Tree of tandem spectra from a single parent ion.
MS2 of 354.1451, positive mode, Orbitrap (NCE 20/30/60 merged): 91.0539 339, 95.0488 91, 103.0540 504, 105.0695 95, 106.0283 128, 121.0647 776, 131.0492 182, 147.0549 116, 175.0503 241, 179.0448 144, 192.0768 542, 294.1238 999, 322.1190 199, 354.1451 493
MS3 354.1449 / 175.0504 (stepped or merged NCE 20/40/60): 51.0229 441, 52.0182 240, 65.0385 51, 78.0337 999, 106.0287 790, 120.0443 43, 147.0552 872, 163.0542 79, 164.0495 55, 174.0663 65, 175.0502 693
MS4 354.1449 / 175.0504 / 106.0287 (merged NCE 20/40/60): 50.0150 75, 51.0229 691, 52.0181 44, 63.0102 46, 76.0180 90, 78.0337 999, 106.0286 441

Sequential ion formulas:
C19H20N3O4+, minus C10H13NO2 gives C9H7N2O2+
Which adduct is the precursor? [M+H]+. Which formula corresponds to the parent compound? C19H19N3O4. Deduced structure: COC(=O)C(Cc1ccccc1)NC(=O)c1cc(C)nc2onc(C)c12.
